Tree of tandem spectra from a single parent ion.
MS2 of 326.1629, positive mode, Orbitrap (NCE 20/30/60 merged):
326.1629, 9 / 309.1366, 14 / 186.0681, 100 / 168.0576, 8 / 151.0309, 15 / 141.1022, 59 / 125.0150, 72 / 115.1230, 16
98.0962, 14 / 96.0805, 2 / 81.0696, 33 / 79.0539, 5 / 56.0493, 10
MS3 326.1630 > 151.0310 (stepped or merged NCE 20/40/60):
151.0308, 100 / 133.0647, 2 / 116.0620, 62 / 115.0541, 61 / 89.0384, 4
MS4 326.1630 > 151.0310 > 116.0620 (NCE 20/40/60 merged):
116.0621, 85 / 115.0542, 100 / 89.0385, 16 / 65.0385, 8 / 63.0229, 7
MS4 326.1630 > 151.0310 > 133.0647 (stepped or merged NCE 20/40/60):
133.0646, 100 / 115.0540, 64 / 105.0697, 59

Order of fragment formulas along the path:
C16H25ClN3O2+ -(C7H17N3O2)-> C9H8Cl+ -(Cl)-> C9H8+
1. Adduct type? [M+H]+
2. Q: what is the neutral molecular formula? C16H24ClN3O2
3. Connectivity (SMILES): NC1CCCC1CNC(=O)NCC(CO)c1ccc(Cl)cc1
